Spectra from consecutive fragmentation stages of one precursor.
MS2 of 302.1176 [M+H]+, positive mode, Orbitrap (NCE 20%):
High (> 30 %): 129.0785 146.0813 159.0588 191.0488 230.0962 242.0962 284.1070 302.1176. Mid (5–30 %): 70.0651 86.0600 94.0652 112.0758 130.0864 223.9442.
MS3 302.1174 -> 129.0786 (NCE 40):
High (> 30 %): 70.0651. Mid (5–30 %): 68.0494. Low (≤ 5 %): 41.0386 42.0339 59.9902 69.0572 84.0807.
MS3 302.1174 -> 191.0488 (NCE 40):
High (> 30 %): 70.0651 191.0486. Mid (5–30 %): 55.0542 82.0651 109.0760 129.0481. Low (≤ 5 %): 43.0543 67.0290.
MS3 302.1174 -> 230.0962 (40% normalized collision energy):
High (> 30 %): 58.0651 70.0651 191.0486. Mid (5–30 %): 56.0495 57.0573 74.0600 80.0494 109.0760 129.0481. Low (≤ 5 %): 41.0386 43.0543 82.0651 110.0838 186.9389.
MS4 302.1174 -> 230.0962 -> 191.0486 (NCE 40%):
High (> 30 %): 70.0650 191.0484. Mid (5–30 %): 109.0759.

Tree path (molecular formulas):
C12H20N3O4S+ -(C6H9N2O2S)-> C6H11NO2+
C12H20N3O4S+ -(C3H4O2)-> C9H16N3O2S+
Empirical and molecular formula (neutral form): C12H19N3O4S. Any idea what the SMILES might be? C1CC1N(CCC(=O)O)S(=O)(=O)c1cnc(C(C)C)[nH]1. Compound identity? 3-[N-cyclopropyl-2-(propan-2-yl)-1H-imidazole-4-sulfonamido]propanoic acid.
